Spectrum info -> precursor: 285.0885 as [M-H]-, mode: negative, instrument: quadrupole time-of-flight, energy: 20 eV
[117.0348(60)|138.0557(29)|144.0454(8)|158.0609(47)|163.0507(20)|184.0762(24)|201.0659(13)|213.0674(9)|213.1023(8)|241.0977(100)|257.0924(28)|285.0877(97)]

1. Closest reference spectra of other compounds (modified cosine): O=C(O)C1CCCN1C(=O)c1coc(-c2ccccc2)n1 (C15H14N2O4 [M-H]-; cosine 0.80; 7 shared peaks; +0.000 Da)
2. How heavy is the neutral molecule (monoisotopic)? 286.0954
3. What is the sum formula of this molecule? C15H14N2O4
4. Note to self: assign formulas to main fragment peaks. 257.0924 C14H13N2O3-; 241.0977 C14H13N2O2-; 163.0507 C8H7N2O2-
5. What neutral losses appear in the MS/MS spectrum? CO (carbon monoxide) to 257.0924, CO2 (carbon dioxide) to 241.0977
6. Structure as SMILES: O=C(O)CN(C(=O)c1coc(-c2ccccc2)n1)C1CC1
